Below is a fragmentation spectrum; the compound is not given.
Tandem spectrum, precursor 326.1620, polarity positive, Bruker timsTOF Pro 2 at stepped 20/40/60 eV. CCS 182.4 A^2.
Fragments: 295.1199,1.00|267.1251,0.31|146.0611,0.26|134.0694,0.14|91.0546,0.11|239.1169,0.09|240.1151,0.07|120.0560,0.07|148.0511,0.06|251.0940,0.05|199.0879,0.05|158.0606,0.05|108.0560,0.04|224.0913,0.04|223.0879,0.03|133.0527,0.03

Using [M+H]+, the arithmetic 326.1620 - 1.0073 gives 325.1547 Da for M.
10 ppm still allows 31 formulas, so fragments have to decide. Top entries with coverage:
C14H20FN5O3 -0.9 ppm, 91%
C17H19N5O2 +2.6 ppm, 93%
C12H20ClN9 +5.2 ppm, 89%
Note: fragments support C17H19N5O2 best. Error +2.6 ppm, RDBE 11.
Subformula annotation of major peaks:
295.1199 C16H15N4O2+, loss of methylamine (CH5N)
267.1251 C15H15N4O+, loss of C2H5NO
251.0940 C14H11N4O+, loss of C3H9NO
199.0879 C12H11N2O+, loss of C5H9N3O
158.0606 C10H8NO+, loss of C7H12N4O
148.0511 C7H6N3O+, loss of C10H14N2O
146.0611 C9H8NO+, loss of C8H12N4O
120.0560 C6H6N3+, loss of C11H14N2O2
91.0546 C7H7+, loss of C10H13N5O2
Substructures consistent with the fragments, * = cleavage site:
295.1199 *C(=O)c1cc(C)ccc1NCc1cc(-c2cnn(C)c2)no1
267.1251 *c1cc(C)ccc1NCc1cc(-c2cnn(C)c2)no1
148.0511 *c1cc(-c2cnn(C)c2)no1
146.0611 *c1ccc(C)cc1C(=O)NC
Compound: CNC(=O)c1cc(C)ccc1NCc1cc(-c2cnn(C)c2)no1; Formula: C17H19N5O2
